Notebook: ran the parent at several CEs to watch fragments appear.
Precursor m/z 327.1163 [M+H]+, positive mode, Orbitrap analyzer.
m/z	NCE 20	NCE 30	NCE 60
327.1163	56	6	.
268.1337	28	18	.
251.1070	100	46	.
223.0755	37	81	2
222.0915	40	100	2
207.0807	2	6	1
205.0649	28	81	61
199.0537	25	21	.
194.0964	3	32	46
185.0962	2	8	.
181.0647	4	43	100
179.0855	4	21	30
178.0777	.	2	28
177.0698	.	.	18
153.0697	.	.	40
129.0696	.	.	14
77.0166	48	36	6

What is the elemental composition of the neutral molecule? C18H18N2O2S. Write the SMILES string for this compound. CCOC(=O)C1=C(C)NC(=S)NC1c1ccc2ccccc2c1.
